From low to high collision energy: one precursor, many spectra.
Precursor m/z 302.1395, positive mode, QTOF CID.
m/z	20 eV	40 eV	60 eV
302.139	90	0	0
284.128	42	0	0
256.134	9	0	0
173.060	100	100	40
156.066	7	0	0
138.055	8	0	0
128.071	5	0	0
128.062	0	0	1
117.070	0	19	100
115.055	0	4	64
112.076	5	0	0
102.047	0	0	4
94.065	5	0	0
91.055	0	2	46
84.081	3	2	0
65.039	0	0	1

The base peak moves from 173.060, C11H9O2+, at the lowest energy to 117.070, C9H9+, at the highest.
1. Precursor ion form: [M+H]+
2. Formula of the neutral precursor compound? C17H19NO4
3. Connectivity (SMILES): Cc1cc2cc(C(=O)N3CCCC(C(=O)O)C3)oc2cc1C
4. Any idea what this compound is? 1-(5,6-dimethyl-1-benzofuran-2-carbonyl)piperidine-3-carboxylic acid
